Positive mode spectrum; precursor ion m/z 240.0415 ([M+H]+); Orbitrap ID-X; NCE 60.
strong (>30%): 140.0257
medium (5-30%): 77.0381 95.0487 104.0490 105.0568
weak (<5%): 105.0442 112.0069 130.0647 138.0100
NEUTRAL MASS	239.0349
FRAGMENTS	140.0257 C7H7ClN+; 130.0647 C9H8N+; 105.0568 C7H7N+; 104.0490 C7H6N+; 77.0381 C6H5+
DIAGNOSTIC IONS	77.0381 = phenyl
FORMULA	C11H10ClNO3
RDBE	7
SMILES	N1(c2ccccc2Cl)CC(C(=O)O)CC1=O
